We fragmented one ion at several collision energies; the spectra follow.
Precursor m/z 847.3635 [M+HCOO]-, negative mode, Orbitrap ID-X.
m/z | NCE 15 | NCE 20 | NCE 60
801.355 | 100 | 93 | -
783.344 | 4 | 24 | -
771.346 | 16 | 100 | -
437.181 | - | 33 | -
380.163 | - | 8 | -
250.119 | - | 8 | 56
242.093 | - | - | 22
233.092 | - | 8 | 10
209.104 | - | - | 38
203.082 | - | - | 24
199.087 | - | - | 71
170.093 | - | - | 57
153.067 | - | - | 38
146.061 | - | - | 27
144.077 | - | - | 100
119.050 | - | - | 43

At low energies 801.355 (C40H49N8O10-) dominates the spectrum; 144.077 (C5H10N3O2-) does so at high energies.
For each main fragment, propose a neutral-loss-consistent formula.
801.355 C40H49N8O10-; 783.344 C40H47N8O9-; 771.346 C39H47N8O9-; 250.119 C12H16N3O3-; 242.093 C13H12N3O2-; 233.092 C12H13N2O3-; 209.104 C9H13N4O2-; 203.082 C11H11N2O2-
Assigned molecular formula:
C40H50N8O10
Molecule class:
Organic acids and derivatives > Carboxylic acids and derivatives > Amino acids, peptides, and analogues
Top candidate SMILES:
C1(C(=O)NC(CO)C(N)=O)CCCN1C(=O)C(Cc1ccc(O)cc1)NC(=O)CNC(=O)C(Cc1ccccc1)NC(=O)C(C)NC(=O)C(N)Cc1ccc(O)cc1
Which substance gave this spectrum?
Dermorphin
Known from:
Agalychnis callidryas
